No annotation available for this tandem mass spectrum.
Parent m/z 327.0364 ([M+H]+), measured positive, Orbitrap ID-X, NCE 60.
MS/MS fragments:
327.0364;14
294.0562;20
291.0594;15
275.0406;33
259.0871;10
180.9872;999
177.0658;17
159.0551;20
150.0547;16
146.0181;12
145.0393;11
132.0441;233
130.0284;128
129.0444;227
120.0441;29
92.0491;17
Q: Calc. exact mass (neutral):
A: 326.0281
Q: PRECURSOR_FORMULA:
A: C17H12ClN2OS+
Q: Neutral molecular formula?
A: C17H11ClN2OS
Q: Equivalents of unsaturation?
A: 13
Q: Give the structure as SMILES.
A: O=c1nc(Cc2csc3ccc(Cl)cc23)[nH]c2ccccc12
